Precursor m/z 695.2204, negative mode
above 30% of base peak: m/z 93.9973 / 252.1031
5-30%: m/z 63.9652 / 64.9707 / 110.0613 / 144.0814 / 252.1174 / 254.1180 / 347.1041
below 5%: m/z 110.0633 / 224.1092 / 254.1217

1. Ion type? [2M-H]-
2. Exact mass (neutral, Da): 348.1144
3. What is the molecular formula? C17H20N2O4S
4. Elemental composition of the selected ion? C34H39N4O8S2-
5. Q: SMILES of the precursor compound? CNS(=O)(=O)c1cc(C(=O)NCC2(c3ccccc3)CC2)c(C)o1
6. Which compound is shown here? 2-methyl-5-(methylsulfamoyl)-N-[(1-phenylcyclopropyl)methyl]furan-3-carboxamide
7. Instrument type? Bruker timsTOF Pro 2
8. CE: 60 eV
9. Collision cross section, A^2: 250.1
